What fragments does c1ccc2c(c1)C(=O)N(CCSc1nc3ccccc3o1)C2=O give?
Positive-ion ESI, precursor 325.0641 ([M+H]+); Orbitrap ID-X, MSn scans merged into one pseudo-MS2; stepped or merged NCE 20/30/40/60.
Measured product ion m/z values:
'174.0550','100'[C10H8NO2+]  '130.0287','60'[C8H4NO+]  '147.0439','35'  '75.0228','28'[C6H3+]  '129.0334','25'[C9H5O+]
'51.0229','13'  '120.0444','12'[C7H6NO+]  '102.0337','9'[C7H4N+]  '91.0541','8'[C7H7+]  '129.0446','7'
'325.0644','6'[C17H13N2O3S+]  '76.0180','5'  '133.0283','3'[C8H5O2+]  '119.0490','3'  '65.0385','3'
'101.0385','3'  '148.0392','3'[C8H6NO2+]
